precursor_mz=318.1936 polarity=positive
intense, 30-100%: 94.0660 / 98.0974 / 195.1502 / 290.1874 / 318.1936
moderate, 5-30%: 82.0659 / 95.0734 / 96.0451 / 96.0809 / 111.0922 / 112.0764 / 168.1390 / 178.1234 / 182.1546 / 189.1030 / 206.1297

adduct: [M+H]+
neutral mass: 317.1852
formula: C16H23N5O2
fragments: 182.1546 C11H20NO+, 168.1390 C10H18NO+, 98.0974 C6H12N+, 96.0809 C6H10N+, 96.0451 C5H6NO+, 95.0734 C6H9N+, 94.0660 C6H8N+, 82.0659 C5H8N+
rdbe: 8
smiles: CC(C)(C)C(=O)N1CCC(Cn2nnc(-c3ccco3)n2)CC1
instrument: Bruker timsTOF Pro 2
collision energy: stepped 20/40/60 eV
